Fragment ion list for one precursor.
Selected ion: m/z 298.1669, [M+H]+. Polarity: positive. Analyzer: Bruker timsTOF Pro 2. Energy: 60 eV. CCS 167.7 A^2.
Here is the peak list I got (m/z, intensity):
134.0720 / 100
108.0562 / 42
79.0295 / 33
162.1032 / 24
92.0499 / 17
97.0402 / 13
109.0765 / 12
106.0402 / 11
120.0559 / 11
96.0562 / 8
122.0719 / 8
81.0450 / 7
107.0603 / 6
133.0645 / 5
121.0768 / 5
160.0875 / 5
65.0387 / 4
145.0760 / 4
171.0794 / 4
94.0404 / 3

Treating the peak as [M+H]+ leaves a neutral of 298.1669 - 1.0073 = 297.1596 Da.
19 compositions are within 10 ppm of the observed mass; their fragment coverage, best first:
C16H19N5O +2.2 ppm, 100%
C13H20FN5O2 -1.6 ppm, 99%
C14H24N3O2P -3.3 ppm, 99%
Consensus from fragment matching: C16H19N5O (+2.2 ppm error, RDBE 10).
Diagnostic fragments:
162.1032 C9H12N3+, loss of C7H8N2O
134.0720 C7H8N3+, loss of C9H12N2O
120.0559 C6H6N3+, loss of C10H14N2O
109.0765 C6H9N2+, loss of C10H11N3O
108.0562 C5H6N3+, loss of C11H14N2O
106.0402 C5H4N3+, loss of C11H16N2O
96.0562 C4H6N3+, loss of C12H14N2O
92.0499 C6H6N+, loss of C10H14N4O
79.0295 C4H3N2+, loss of C12H17N3O
Substructures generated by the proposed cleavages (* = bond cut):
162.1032 *C1CCCN(c2ncccn2)C1
109.0765 *Nc1ccc(C)cn1
96.0562 *N(*)c1ncccn1
92.0499 *c1ccc(C)cn1
Output: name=N-(5-methylpyridin-2-yl)-1-(pyrimidin-2-yl)piperidine-3-carboxamide; formula=C16H19N5O; smiles=Cc1ccc(NC(=O)C2CCCN(c3ncccn3)C2)nc1
